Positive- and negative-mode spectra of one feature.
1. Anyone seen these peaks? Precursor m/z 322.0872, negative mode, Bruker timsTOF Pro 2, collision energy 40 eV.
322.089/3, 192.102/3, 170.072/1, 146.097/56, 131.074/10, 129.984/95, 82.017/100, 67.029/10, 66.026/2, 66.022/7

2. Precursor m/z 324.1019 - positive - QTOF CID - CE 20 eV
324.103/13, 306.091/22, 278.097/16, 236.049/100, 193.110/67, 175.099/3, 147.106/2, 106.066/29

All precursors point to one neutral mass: 323.0945 from 322.0872 as [M-H]-; 323.0946 from 324.1019 as [M+H]+.
{"formula": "C14H17N3O4S", "fragments": "from the [M+H]+ precursor, 306.091 C14H16N3O3S+; 278.097 C13H16N3O2S+; 236.049 C10H10N3O2S+; 193.110 C11H15NO2+; 106.066 C7H8N+", "smiles": "CCC(Cc1ccc(NS(=O)(=O)c2c[nH]cn2)cc1)C(=O)O"}
